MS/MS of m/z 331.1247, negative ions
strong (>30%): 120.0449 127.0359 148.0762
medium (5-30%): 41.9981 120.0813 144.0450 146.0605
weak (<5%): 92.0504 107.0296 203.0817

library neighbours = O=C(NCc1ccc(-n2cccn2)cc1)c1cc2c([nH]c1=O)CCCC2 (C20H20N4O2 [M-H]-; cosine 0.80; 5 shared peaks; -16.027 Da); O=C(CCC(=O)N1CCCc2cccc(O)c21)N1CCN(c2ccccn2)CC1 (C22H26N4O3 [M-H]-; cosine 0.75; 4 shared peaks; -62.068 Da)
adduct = [M-H]-
formula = C18H18F2N2O2
precursor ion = C18H17F2N2O2-
fragments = 203.0817 C11H11N2O2-; 148.0762 C9H10NO-; 146.0605 C9H8NO-; 144.0450 C9H6NO-; 127.0359 C7H5F2-; 120.0813 C8H10N-; 120.0449 C7H6NO-; 41.9981 CNO-
diagnostic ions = 41.9981 = cyanate
smiles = O=C(NCCc1cccc(F)c1F)c1cc(=O)[nH]c2c1CCCC2
instrument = Orbitrap ID-X
collision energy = 60% (normalized)
